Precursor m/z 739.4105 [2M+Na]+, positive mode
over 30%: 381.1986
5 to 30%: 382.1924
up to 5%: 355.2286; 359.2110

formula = C18H26N6O2
instrument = Bruker timsTOF Pro 2
collision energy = 20 eV
ccs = 261.1
